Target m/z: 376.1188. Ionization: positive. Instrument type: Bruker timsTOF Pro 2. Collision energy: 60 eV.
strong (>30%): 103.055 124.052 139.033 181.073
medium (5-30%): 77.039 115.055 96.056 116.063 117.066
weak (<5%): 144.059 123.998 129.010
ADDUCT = [M+H]+
FORMULA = C17H18ClN5O3
NAME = N-[1-(3-chlorophenyl)ethyl]-2-(1,3-dimethyl-2,6-dioxo-2,3,6,7-tetrahydro-1H-purin-7-yl)acetamide
SMILES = CC(NC(=O)Cn1cnc2c1c(=O)n(C)c(=O)n2C)c1cccc(Cl)c1
